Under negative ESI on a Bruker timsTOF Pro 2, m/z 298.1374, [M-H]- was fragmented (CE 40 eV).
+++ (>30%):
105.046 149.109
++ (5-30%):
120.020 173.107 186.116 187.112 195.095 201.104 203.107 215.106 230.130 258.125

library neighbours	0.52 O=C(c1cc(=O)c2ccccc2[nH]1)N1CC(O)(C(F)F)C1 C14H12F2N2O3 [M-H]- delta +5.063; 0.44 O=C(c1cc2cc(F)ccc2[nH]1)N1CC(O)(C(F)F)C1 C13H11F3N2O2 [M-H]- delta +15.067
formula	C14H19F2N3O2
fragments	258.125 C14H16N3O2-; 230.130 C13H16N3O-; 120.020 C5H2N3O-; 105.046 C6H5N2-
smiles	O=C(c1cc(C2CCCCC2)n[nH]1)N1CC(O)(C(F)F)C1
